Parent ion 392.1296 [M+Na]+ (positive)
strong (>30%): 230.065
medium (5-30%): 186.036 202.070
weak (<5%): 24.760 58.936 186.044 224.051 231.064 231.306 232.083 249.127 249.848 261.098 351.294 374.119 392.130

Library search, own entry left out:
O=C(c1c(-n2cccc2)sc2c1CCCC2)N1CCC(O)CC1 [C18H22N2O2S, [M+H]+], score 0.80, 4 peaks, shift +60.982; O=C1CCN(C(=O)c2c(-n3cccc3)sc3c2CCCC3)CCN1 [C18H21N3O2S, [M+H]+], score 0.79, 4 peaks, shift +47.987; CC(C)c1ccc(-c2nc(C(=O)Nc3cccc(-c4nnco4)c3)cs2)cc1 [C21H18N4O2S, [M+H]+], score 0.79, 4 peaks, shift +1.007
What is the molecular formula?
C16H18F3N5O2
Moieties:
amide, benzene ring, trifluoromethyl
Annotation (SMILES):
O=C(Cn1nnn(-c2ccccc2)c1=O)NC1CCC(C(F)(F)F)CC1
Identified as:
2-(5-oxo-4-phenyl-4,5-dihydro-1H-1,2,3,4-tetrazol-1-yl)-N-[4-(trifluoromethyl)cyclohexyl]acetamide
Instrument:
Bruker timsTOF Pro 2
Energy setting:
40 eV
Collision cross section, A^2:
197.3
